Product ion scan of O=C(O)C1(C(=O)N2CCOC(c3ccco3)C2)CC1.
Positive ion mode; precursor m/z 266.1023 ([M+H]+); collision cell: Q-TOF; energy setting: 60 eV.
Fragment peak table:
peak_mz,Height (%)
77.0392,41
80.0505,100
91.0556,24
93.0583,74
94.0663,58
95.0140,78
109.0535,87
122.0603,25
CCS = 155.0
